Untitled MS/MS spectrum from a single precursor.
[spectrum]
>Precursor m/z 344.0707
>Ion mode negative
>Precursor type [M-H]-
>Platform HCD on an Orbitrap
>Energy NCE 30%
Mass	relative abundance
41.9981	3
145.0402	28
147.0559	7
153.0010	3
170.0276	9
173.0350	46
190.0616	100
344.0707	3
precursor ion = C16H14N3O4S-
diagnostic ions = 41.9981 = cyanate
formula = C16H15N3O4S
rdbe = 11
groups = carboxylic acid; amide; benzene ring; thiophene; imidazole
smiles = O=C(O)CC(NC(=O)Cn1c(=O)[nH]c2ccccc21)c1cccs1
